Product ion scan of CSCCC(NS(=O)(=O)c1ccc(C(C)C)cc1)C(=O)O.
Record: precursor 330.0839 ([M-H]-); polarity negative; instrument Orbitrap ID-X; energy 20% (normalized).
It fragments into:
183.0470 999 C9H11O2S-
330.0818 514 C14H20NO4S2-
198.0580 91 C9H12NO2S-
282.0786 54 C13H16NO4S-
